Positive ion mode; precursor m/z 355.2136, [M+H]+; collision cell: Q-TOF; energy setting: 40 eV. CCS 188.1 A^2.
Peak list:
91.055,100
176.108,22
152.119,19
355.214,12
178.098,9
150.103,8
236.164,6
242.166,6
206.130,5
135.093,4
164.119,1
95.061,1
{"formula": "C20H26N4O2", "smiles": "O=C(C1CN(Cc2ccccc2)CCO1)N1CCC(c2c[nH]cn2)CC1"}
